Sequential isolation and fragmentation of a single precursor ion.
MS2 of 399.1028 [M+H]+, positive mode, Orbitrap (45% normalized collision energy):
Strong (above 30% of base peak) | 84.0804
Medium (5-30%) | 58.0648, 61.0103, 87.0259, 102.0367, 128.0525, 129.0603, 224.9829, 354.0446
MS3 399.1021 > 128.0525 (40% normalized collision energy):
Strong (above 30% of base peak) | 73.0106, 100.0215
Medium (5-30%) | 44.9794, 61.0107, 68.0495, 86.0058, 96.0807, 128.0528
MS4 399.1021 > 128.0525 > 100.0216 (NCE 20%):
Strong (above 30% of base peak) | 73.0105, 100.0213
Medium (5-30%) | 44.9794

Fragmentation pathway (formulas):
C15H22F3N2O3S2+ -(C9H12F3NO3S)-> C6H10NS+ -(C2H4)-> C4H6NS+
Formula	C15H21F3N2O3S2
Smiles	CN(C)CC1CSCCCN1S(=O)(=O)c1ccc(OC(F)(F)F)cc1
